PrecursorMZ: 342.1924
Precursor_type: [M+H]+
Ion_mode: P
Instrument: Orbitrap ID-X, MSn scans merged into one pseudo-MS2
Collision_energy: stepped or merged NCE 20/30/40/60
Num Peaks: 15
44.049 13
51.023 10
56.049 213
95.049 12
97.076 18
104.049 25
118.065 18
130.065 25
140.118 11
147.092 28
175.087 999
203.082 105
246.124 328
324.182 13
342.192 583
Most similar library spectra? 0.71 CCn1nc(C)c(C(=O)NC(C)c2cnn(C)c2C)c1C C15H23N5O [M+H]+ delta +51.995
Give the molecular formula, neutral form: C18H23N5O2
2D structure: Cc1cc(C)n(CCNC(=O)CN2CCN(c3ccccc3)C2=O)n1
